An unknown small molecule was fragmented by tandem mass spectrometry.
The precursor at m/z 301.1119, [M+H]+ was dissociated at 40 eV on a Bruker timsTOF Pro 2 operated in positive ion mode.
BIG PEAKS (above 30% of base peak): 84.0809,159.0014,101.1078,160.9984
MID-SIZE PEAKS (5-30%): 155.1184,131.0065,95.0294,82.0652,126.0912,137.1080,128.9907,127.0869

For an [M+H]+ ion, the uncharged species has mass 301.1119 - 1.0073 = 300.1046 Da.
For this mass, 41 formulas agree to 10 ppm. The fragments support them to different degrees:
C9H15F3N4O4 +0.3 ppm, 85%
C14H18ClFN2O2 +1.8 ppm, 88%
C13H18FN2O3P +2.4 ppm, 88%
Both C14H18ClFN2O2 and C13H18FN2O3P annotate the same product ions, yet the formula is C14H18ClFN2O2 (+1.8 ppm, RDBE 6).
Breaking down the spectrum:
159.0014 C7H5ClFO+, loss of C7H14N2O
155.1184 C8H15N2O+, loss of C6H4ClFO
131.0065 C6H5ClF+, loss of C8H14N2O2
101.1078 C5H13N2+, loss of C9H6ClFO2
95.0294 C6H4F+, loss of C8H15ClN2O2
84.0809 C5H10N+, loss of C9H9ClFNO2
82.0652 C5H8N+, loss of C9H11ClFNO2
Substructure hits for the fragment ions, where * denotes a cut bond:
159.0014 *COc1ccc(F)cc1Cl
155.1184 *CCC(=O)N1CCC(CN)C1
131.0065 *c1ccc(F)cc1Cl
101.1078 *N1CCC(CN)C1
Solution: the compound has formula C14H18ClFN2O2 and SMILES Fc1ccc(OCCC(=O)N2CCC(CN)C2)c(Cl)c1.
Isomeric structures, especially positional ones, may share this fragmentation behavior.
